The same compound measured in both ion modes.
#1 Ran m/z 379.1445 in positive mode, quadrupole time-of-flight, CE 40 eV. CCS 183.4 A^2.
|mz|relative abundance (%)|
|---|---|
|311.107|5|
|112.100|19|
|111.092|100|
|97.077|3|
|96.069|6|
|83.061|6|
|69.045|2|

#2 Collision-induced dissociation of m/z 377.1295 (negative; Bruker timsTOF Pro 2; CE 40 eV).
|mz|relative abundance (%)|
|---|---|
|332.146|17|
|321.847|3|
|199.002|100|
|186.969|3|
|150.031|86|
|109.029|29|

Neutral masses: 378.1372 from 379.1445 as [M+H]+, 378.1368 from 377.1295 as [M-H]-.
Formula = C17H22N4O4S
Fragments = from the [M-H]- precursor, 109.029 C6H5O2-
Smiles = CCN1CCN(S(=O)(=O)c2cccc3c2OCCO3)CC1c1ncc[nH]1
